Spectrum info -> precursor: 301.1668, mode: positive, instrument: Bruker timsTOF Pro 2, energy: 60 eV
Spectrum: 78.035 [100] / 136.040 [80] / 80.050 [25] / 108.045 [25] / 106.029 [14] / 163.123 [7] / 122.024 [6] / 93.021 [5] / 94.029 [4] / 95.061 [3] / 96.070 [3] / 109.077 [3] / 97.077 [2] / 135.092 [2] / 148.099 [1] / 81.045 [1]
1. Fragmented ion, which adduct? [M+H]+
2. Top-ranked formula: C16H20N4O2
3. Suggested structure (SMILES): C1(Cc2ncc[nH]2)CCN(C(=O)c2cccnc2OC)CC1
4. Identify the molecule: 3-{4-[(1H-imidazol-2-yl)methyl]piperidine-1-carbonyl}-2-methoxypyridine
